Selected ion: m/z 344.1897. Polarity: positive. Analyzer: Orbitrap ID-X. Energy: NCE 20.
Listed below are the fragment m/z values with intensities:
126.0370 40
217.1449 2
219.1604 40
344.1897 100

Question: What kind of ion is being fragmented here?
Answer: [M+H]+
Question: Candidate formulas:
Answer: C16H27FN3O2P (-0.2 ppm), C18H25N5S (-1.9 ppm), C20H26ClN3 (+2.6 ppm), C15H31F2NOS2 (+2.7 ppm), C10H24ClF2N9 (+3.8 ppm); 16 CHNOPSFCl formulas within 5 ppm
Question: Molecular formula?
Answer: C18H25N5S
Question: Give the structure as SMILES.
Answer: Cc1nc(C)c(CN2CCN(c3ncnc4c3CCCC4)CC2)s1
Question: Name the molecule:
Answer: 4-{4-[(2,4-dimethyl-1,3-thiazol-5-yl)methyl]piperazin-1-yl}-5,6,7,8-tetrahydroquinazoline
